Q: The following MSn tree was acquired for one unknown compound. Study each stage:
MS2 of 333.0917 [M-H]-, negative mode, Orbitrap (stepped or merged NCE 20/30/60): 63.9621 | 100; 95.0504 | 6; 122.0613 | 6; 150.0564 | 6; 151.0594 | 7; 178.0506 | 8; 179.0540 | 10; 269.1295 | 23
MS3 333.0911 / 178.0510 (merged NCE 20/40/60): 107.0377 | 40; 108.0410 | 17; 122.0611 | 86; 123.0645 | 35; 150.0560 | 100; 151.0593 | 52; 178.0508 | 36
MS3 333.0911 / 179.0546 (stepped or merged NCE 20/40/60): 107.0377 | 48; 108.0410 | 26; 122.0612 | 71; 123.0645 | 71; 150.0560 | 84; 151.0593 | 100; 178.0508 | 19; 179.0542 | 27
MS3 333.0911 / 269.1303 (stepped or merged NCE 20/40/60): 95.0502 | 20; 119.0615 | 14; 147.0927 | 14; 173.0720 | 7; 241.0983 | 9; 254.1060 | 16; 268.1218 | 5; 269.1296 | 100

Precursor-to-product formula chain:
C16H17N2O4S-, minus O2S gives C16H17N2O2-
Question: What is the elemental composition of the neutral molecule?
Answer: C16H18N2O4S
Question: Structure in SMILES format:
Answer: c1(NC(=O)c2cc(C)oc2C)ccc(N2CCCS2(=O)=O)cc1
